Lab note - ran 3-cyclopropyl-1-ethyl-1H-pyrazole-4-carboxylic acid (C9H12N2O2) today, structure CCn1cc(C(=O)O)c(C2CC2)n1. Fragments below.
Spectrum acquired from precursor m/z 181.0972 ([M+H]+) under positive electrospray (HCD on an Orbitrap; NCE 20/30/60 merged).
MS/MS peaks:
| m/z | rel. int. |
|---|---|
| 42.0338 | 4 |
| 53.0385 | 10 |
| 55.0542 | 9 |
| 67.0415 | 4 |
| 69.0446 | 7 |
| 80.0494 | 55 |
| 81.0446 | 9 |
| 107.0602 | 14 |
| 108.0442 | 3 |
| 109.0759 | 8 |
| 135.0551 | 27 |
| 135.0914 | 31 |
| 137.1072 | 6 |
| 153.0657 | 21 |
| 153.1020 | 7 |
| 163.0864 | 100 |
| 181.0971 | 78 |
